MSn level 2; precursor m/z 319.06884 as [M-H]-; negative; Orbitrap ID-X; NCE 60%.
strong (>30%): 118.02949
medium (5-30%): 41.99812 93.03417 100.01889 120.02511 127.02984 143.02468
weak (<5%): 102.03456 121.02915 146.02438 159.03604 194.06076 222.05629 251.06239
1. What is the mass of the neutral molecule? 320.0773
2. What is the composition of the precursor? C16H10F3N2O2-
3. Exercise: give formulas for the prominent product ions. 120.02511 C7H3FN-; 118.02949 C7H4NO-; 100.01889 C7H2N-; 93.03417 C6H5O-; 41.99812 CNO-
4. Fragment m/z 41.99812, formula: CNO-
5. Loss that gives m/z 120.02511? C9H7F2NO2
6. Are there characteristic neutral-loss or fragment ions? 41.99812 = cyanate
7. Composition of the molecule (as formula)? C16H11F3N2O2
8. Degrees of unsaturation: 11
9. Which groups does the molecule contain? amide; nitrile; benzene ring; aryl fluoride
10. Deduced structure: C(F)(F)Oc1ccccc1C(=O)NCc1ccc(C#N)cc1F
11. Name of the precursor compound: N-[(4-cyano-2-fluorophenyl)methyl]-2-(difluoromethoxy)benzamide
